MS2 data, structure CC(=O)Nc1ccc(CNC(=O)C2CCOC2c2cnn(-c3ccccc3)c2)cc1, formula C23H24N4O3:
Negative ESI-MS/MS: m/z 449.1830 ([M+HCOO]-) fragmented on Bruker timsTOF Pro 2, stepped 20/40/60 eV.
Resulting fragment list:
strong (>30%): 183.093 [C12H11N2-] 213.104 [C13H13N2O-] 403.179 [C23H23N4O3-]
medium (5-30%): 92.050 [C6H6N-] 195.092 [C13H11N2-] 256.109 [C14H14N3O2-]
weak (<5%): 257.108 404.175
Collision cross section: 203.4
